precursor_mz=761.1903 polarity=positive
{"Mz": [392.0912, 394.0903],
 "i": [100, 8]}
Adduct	[2M+Na]+
Formula	C18H18F3NO2S
Precursor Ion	C36H36F6N2NaO4S2+
Instrument	Bruker timsTOF Pro 2
Collision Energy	stepped 20/40/60 eV
Ccs	259.7
